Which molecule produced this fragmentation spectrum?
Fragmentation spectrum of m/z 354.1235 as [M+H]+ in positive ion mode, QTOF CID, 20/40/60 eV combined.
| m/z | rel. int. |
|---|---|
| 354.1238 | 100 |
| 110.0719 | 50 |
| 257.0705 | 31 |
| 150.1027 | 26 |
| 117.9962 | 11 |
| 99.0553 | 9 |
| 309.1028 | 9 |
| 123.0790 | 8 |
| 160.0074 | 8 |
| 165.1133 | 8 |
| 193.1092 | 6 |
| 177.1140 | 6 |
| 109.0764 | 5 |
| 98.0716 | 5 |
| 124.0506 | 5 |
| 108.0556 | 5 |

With [M+H]+ as the ion type, we get M = 354.1235 - 1.0073 = 353.1162.
Only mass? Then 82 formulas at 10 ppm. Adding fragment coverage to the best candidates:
C13H17FN7O2P -0.9 ppm, 94%
C14H19N5O4S +1.3 ppm, 96%
C12H21F2N5OS2 +1.9 ppm, 94%
C11H20FN5O5S -2.0 ppm, 96%
C9H20ClN9O2S +3.7 ppm, 95%
Candidate C14H19N5O4S preferred (+1.3 ppm, RDBE 8); candidates such as C11H20FN5O5S achieve the same coverage only with more heteroatom kinds.
Explained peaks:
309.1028 C13H17N4O3S+, loss of formamide (or NH3 + CO) (CH3NO)
257.0705 C9H13N4O3S+, loss of C5H7NO
165.1133 C8H13N4+, loss of C6H7NO4S
160.0074 C5H6NO3S+, loss of C9H14N4O
150.1027 C8H12N3+, loss of C6H8N2O4S
117.9962 C3H4NO2S+, loss of C11H16N4O2
110.0719 C5H8N3+, loss of C9H12N2O4S
Matched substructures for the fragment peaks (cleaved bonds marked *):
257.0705 *S(=O)(=O)NC1CCCN(c2ccnn2C)C1=O
160.0074 *S(=O)(=O)c1c(C)noc1C
110.0719 *CN(*)c1ccnn1C
Result: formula C14H19N5O4S, SMILES Cc1noc(C)c1S(=O)(=O)NC1CCCN(c2ccnn2C)C1=O
